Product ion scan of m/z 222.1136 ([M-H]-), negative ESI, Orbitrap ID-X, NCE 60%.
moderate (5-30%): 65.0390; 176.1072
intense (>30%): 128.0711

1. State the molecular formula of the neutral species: C12H17NO3
2. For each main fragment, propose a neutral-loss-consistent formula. 176.1072 C11H14NO-; 128.0711 C6H10NO2-; 65.0390 C5H5-
3. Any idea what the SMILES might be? O=C(O)C1CCCCN1C(=O)C1CC=CC1
